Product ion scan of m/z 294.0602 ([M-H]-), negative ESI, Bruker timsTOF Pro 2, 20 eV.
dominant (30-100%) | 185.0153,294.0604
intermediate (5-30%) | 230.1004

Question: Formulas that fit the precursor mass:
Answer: C14H14FNO3S (-1.2 ppm), C9H9N7O5 (+3.3 ppm), C10H13F3N3O2P (-7.7 ppm); 42 CHNOPSFCl formulas within 10 ppm
Question: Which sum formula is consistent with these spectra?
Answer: C14H14FNO3S
Question: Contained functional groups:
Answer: sulfone, benzene ring, pyridine, aryl fluoride
Question: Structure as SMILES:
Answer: c1cc(F)ccc1CS(=O)(=O)Cc1ccn(C)c(=O)c1
